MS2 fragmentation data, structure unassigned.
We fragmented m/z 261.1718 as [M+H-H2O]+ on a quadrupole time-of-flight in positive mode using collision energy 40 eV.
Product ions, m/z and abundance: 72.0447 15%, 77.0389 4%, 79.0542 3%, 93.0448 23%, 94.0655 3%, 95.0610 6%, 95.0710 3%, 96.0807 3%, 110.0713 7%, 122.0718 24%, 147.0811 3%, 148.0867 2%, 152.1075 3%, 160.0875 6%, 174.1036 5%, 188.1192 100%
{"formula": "C14H22N4O2", "smiles": "Cc1nccnc1N1CCCC(O)(CC(=O)N(C)C)C1", "name": "2-[3-hydroxy-1-(3-methylpyrazin-2-yl)piperidin-3-yl]-N,N-dimethylacetamide"}
